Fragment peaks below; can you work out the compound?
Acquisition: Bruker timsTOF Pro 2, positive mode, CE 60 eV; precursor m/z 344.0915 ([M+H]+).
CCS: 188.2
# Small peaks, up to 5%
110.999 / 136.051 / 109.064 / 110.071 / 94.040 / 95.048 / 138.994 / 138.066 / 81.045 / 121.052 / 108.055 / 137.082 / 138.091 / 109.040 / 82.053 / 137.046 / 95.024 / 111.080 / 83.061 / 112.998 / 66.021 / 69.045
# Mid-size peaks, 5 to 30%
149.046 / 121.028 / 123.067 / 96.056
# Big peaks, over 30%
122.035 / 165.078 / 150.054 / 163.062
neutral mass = 343.0836
fragments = 165.078 C7H9N4O+; 163.062 C7H7N4O+; 149.046 C6H5N4O+; 136.051 C6H6N3O+; 123.067 C5H7N4+; 122.035 C5H4N3O+; 110.999 C6H4Cl+; 96.056 C4H6N3+
formula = C16H14ClN5O2
rdbe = 12
smiles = CN(C)c1ncc(NC(=O)c2cc(-c3cccc(Cl)c3)on2)cn1
